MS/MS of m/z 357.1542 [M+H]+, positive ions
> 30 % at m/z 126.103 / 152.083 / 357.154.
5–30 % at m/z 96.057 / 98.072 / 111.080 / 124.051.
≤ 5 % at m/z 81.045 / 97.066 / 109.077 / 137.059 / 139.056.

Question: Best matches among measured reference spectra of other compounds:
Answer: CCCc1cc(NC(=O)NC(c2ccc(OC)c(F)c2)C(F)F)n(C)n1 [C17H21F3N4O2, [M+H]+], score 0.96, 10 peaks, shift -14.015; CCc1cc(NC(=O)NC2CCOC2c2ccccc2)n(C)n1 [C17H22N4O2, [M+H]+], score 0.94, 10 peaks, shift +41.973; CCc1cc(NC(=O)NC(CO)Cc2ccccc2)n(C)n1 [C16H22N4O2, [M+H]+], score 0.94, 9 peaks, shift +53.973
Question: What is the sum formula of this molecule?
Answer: C16H19F3N4O2
Question: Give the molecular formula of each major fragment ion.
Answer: 126.103 C6H12N3+, 98.072 C4H8N3+
Question: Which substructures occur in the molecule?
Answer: methoxy; urea; benzene ring; pyrazole; aryl fluoride
Question: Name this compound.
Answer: 1-[2,2-difluoro-1-(3-fluoro-4-methoxyphenyl)ethyl]-3-(3-ethyl-1-methyl-1H-pyrazol-5-yl)urea
Question: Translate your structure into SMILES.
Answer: CCc1cc(NC(=O)NC(c2ccc(OC)c(F)c2)C(F)F)n(C)n1
Question: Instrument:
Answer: Bruker timsTOF Pro 2
Question: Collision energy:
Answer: 20/40/60 eV combined
Question: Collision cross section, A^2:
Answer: 185.8
